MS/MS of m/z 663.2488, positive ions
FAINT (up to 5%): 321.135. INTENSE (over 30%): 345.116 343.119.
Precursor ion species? [2M+Na]+
Give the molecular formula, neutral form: C17H21ClN2O2
What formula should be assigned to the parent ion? C34H42Cl2N4NaO4+
Instrument: Bruker timsTOF Pro 2
Energy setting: 20 eV
Collision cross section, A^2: 252.0
